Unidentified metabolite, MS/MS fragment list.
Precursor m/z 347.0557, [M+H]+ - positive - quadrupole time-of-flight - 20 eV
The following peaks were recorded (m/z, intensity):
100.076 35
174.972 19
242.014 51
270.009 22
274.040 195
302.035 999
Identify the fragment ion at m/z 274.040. C12H14Cl2NO2+. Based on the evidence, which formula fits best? C14H16Cl2N2O4. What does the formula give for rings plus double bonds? 7. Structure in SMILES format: COC1CC(C(N)=O)N(C(=O)COc2ccc(Cl)c(Cl)c2)C1. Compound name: (2S,4S)-1-[2-(3,4-dichlorophenoxy)acetyl]-4-methoxypyrrolidine-2-carboxamide.
